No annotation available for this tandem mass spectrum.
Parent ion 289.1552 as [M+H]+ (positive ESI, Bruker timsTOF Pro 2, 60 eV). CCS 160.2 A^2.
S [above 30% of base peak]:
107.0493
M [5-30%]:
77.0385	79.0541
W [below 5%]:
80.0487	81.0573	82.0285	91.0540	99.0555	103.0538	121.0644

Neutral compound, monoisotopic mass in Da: 288.1474. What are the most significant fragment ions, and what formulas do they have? 107.0493 C7H7O+; 82.0285 C4H4NO+; 79.0541 C6H7+; 77.0385 C6H5+. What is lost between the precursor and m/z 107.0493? C9H14N2O2. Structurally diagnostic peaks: 107.0493 = hydroxybenzyl, 77.0385 = phenyl. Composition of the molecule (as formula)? C16H20N2O3. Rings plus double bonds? 8. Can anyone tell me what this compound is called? 3-(4-hydroxyphenyl)-N-{[3-(propan-2-yl)-1,2-oxazol-5-yl]methyl}propanamide. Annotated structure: CC(C)c1cc(CNC(=O)CCc2ccc(O)cc2)on1.
